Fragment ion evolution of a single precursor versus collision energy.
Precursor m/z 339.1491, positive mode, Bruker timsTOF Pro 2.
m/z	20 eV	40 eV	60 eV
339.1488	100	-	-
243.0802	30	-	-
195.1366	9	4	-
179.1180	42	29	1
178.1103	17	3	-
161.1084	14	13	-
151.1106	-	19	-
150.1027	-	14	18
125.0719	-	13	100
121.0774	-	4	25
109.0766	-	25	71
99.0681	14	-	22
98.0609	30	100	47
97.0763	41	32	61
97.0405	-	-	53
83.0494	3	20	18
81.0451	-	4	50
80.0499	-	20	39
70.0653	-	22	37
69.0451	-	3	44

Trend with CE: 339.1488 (C15H23N4O3S+) dominant early, 125.0719 (C6H9N2O+) dominant late.
Ion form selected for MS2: [M+H]+. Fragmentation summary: 243.0802 C10H15N2O3S+, 179.1180 C10H15N2O+, 178.1103 C10H14N2O+, 161.1084 C10H13N2+, 150.1027 C8H12N3+, 125.0719 C6H9N2O+, 121.0774 C7H9N2+, 109.0766 C6H9N2+. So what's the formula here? C15H22N4O3S. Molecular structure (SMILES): CCn1cc(C2OCCCC2NS(=O)(=O)CC2(C#N)CC2)cn1.
